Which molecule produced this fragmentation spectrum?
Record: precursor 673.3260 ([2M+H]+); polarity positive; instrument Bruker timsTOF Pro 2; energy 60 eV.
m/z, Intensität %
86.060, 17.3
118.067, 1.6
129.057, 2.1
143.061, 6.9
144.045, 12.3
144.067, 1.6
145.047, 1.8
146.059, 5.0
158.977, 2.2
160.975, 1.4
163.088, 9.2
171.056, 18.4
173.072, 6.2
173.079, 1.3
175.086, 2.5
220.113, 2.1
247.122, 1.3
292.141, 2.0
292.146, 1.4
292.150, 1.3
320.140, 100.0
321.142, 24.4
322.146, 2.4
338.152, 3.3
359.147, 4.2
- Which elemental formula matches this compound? C19H20N4O2
- Structure, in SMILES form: Cc1ccccc1Cc1nnc(CNc2cc(C(N)=O)ccc2C)o1
